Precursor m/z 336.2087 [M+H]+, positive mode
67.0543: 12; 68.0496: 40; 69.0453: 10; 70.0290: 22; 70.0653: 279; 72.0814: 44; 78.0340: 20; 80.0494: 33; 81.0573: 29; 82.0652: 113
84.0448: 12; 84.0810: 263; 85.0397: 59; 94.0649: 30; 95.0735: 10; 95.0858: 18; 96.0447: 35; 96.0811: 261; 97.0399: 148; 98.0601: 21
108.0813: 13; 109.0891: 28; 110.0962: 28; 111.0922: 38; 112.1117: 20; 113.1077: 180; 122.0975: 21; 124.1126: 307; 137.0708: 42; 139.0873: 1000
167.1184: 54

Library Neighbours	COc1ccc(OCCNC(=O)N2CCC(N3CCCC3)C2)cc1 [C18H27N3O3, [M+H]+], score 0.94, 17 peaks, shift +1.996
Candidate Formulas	C18H26FN3O2 (+1.5 ppm), C18H29N3OS (-5.1 ppm), C13H26F5N3O (+5.4 ppm), C15H27F6N (-10.0 ppm); 20 CHNOPSFCl formulas within 10 ppm
Formula	C18H26FN3O2
Precursor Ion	C18H27FN3O2+
Fragments	124.1126 C8H14N+; 84.0810 C5H10N+; 70.0653 C4H8N+
Groups	tertiary amine, urea, benzene ring, pyrrolidine, aryl fluoride
Smiles	CC(CNC(=O)N1CCC(N2CCCC2)C1)Oc1ccccc1F
Instrument	Bruker timsTOF Pro 2
Collision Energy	60 eV
Ccs	173.8
